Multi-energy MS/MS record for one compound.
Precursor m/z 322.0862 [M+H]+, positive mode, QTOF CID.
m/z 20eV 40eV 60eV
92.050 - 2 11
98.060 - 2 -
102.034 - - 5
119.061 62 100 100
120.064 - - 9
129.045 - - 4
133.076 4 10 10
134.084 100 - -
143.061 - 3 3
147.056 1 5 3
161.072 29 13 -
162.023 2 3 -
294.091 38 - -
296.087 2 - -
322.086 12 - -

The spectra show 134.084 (C8H10N2+) as the strongest signal at low energy, with 119.061 (C7H7N2+) taking its place at high energy.
Which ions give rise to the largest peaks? 294.091 C13H16N3O3S+, 161.072 C9H9N2O+, 134.084 C8H10N2+, 133.076 C8H9N2+, 119.061 C7H7N2+, 92.050 C6H6N+. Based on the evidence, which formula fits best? C14H15N3O4S. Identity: 4-[(3,5-dimethyl-1,2-oxazol-4-yl)sulfonyl]-3-methyl-1,2,3,4-tetrahydroquinoxalin-2-one. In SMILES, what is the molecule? Cc1noc(C)c1S(=O)(=O)N1c2ccccc2NC(=O)C1C.
